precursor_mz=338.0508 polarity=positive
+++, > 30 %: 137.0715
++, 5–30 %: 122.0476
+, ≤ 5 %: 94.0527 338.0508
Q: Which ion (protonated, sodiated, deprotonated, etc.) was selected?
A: [M+H]+
Q: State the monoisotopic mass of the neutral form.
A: 337.0426
Q: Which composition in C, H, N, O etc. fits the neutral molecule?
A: C14H16BrN3O2
Q: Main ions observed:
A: 137.0715 C7H9N2O+, 122.0476 C6H6N2O+, 94.0527 C5H6N2+
Q: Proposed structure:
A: COc1ccc(Br)c(NC(=O)c2cc(C(C)C)[nH]n2)c1
Q: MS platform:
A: Bruker timsTOF Pro 2
Q: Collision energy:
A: 20/40/60 eV combined
Q: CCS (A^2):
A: 170.0
